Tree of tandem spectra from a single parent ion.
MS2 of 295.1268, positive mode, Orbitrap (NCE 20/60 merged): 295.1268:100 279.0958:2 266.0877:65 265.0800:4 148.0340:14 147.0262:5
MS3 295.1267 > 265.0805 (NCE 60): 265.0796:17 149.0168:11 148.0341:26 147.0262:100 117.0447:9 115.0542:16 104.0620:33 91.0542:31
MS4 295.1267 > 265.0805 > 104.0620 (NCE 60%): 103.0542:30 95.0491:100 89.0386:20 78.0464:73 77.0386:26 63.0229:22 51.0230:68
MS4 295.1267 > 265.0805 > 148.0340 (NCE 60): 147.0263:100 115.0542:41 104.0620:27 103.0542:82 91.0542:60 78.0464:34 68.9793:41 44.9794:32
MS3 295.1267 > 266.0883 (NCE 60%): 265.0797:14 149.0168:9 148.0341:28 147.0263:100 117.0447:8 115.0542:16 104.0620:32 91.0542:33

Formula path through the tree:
C18H19N2S+ -(C2H6)-> C16H13N2S+ -(C8H5N2S)-> C8H8+
C18H19N2S+ -(C2H5)-> C16H14N2S+
Question: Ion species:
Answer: [M+H]+
Question: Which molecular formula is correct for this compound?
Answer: C18H18N2S
Question: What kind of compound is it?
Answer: Organoheterocyclic compounds > Azoles > Thiazoles
Question: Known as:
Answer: Fatostatin
Question: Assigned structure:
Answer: CCCc1cc(-c2nc(-c3ccc(C)cc3)cs2)ccn1
